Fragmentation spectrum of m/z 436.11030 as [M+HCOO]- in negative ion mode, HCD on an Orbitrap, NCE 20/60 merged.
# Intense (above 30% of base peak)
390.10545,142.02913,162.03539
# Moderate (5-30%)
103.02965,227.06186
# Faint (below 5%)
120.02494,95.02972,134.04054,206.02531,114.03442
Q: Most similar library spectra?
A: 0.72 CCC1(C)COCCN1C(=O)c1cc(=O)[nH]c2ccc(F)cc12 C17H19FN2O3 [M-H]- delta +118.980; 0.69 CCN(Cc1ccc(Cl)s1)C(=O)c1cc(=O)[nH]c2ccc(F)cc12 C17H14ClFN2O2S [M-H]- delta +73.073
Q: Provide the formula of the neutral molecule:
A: C22H15F2N3O2
Q: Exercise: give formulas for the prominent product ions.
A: 390.10545 C22H14F2N3O2-, 142.02913 C9H4NO-, 120.02494 C7H3FN-, 103.02965 C6H3N2-, 95.02972 C6H4F-
Q: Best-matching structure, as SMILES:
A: O=C(NC(c1cccc(F)c1)c1ccccn1)c1cc(=O)[nH]c2ccc(F)cc12
